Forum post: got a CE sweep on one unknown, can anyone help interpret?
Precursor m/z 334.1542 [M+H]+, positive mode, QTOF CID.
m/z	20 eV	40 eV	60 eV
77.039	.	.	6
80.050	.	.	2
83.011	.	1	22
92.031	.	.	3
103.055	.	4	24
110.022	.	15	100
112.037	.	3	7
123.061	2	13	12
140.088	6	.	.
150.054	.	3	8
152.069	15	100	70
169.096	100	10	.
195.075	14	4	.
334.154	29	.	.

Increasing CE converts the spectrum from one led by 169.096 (C6H12F3N2+) to one led by 110.022 (C3H3F3N+).
FRAGMENTS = 195.075 C7H10F3N2O+; 169.096 C6H12F3N2+; 152.069 C6H9F3N+; 110.022 C3H3F3N+; 83.011 C2H2F3+
FORMULA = C15H19F4N3O
SMILES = O=C(NCCc1ccccc1F)NC1CCN(CC(F)(F)F)C1
